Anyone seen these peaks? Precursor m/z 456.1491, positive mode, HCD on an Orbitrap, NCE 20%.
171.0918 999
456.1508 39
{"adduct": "[M+H]+", "candidate_formulas": "C25H21N5O2S (+0.5 ppm), C16H29F4NO5S2 (-1.1 ppm), C14H23F6N5O3S (-1.7 ppm); 130 CHNOPSFCl formulas within 5 ppm", "formula": "C25H21N5O2S", "groups": "amide; benzene ring; imidazole; thiazole; pyrimidine", "smiles": "O=C(NC(c1ccccc1)c1nccn1C)c1cnc2sc(Cc3ccccc3)cn2c1=O"}
